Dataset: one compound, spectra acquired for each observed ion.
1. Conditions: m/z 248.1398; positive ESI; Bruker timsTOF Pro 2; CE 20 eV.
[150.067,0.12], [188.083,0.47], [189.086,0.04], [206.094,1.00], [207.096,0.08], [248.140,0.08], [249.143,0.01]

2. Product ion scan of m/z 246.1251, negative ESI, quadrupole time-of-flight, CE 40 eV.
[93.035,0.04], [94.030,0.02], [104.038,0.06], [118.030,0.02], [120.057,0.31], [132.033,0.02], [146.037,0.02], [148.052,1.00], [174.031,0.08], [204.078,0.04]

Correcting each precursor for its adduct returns 247.1325 from 248.1398 as [M+H]+, 247.1324 from 246.1251 as [M-H]-.
{"formula": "C13H17N3O2", "fragments": "from the [M+H]+ precursor, 206.094 C10H12N3O2+; 188.083 C10H10N3O+; 150.067 C7H8N3O+", "smiles": "CCC(=O)Nc1cc(-c2ccco2)nn1C(C)C"}
